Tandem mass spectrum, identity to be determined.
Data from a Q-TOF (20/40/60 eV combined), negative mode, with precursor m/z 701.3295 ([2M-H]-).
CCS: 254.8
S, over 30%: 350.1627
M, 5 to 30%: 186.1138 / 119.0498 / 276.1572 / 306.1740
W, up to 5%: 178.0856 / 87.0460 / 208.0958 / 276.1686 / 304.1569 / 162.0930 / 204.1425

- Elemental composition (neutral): C18H25NO6
- What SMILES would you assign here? COc1ccc(CNC(=O)C(C)OCC2CCCCO2)cc1C(=O)O
- Name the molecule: 2-methoxy-5-({2-[(oxan-2-yl)methoxy]propanamido}methyl)benzoic acid
